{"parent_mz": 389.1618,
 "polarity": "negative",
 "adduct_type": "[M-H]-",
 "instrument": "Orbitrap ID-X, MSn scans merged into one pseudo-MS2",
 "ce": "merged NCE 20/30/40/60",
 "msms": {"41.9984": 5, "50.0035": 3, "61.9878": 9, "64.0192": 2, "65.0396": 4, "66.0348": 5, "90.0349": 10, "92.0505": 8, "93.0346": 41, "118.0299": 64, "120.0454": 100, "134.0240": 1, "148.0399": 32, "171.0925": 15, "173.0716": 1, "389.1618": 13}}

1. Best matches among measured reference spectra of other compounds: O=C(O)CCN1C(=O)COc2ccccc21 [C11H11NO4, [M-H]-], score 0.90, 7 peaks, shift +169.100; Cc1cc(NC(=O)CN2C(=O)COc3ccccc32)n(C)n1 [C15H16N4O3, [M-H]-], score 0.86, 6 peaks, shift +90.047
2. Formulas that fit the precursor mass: C22H22N4O3 (-0.3 ppm), C16H29F3O5S (+0.8 ppm), C14H24ClFN8O2 (-1.0 ppm), C19H23FN4O4 (-3.2 ppm), C15H19FN10O2 (+3.7 ppm); 56 CHNOPSFCl formulas within 5 ppm
3. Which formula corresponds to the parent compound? C22H22N4O3
4. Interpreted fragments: 148.0399 C8H6NO2-, 120.0454 C7H6NO-, 118.0299 C7H4NO-
5. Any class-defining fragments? 41.9984 = cyanate
6. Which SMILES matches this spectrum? Cc1nn(CCNC(=O)Cn2c(=O)oc3ccccc32)c(C)c1-c1ccccc1
